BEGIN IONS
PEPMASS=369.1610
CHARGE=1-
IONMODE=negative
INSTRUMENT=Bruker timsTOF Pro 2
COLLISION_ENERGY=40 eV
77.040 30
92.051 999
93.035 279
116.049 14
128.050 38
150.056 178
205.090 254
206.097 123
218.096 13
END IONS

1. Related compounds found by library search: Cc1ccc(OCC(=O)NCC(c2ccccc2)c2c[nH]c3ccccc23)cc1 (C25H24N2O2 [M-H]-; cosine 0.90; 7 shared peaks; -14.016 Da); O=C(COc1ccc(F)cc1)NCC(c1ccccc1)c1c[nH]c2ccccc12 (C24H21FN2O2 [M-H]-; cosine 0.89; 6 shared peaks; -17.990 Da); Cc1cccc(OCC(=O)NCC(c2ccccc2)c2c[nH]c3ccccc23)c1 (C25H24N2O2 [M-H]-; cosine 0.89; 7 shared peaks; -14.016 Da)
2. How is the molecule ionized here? [M-H]-
3. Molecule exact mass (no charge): 370.1681
4. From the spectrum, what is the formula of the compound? C24H22N2O2
5. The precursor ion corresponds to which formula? C24H21N2O2-
6. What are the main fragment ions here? 206.097 C15H12N-; 205.090 C15H11N-; 150.056 C8H8NO2-; 128.050 C9H6N-; 93.035 C6H5O-
7. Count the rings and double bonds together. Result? 15
8. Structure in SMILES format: O=C(COc1ccccc1)NCC(c1ccccc1)c1c[nH]c2ccccc12
